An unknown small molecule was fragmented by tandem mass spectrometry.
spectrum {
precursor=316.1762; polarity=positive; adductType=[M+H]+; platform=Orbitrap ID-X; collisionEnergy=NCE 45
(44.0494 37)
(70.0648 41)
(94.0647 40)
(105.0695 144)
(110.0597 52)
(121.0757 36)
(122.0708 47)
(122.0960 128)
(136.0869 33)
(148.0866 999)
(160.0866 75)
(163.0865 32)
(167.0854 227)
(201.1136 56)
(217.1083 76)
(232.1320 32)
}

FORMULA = C16H21N5O2
SMILES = C1C(N(C)C(=O)Cc2c(C)noc2C)CN1c1ccc(C)nn1
